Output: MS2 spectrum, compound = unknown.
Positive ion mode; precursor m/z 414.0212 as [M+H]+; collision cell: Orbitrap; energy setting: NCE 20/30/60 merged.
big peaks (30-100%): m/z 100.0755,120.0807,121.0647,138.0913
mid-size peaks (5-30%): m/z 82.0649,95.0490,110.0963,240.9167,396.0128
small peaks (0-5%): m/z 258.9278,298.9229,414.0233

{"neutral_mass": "413.0142", "precursor_ion": "C16H18BrClN3O3+", "fragments": "240.9167 C8H3BrClN2+, 138.0913 C8H12NO+, 121.0647 C8H9O+, 120.0807 C8H10N+, 110.0963 C7H12N+, 100.0755 C5H10NO+, 95.0490 C6H7O+, 82.0649 C5H8N+", "formula": "C16H17BrClN3O3", "rdbe": "9", "class": "Organoheterocyclic compounds > Diazanaphthalenes > Benzodiazines", "np_class": "Alkaloids; Anthranilic acid alkaloids", "groups": "ketone, alcohol, secondary amine, benzene ring, piperidine, pyrimidine, aryl chloride", "name": "Halofuginone", "smiles": "O=C(CC1NCCCC1O)Cn1cnc2cc(Br)c(Cl)cc2c1=O"}
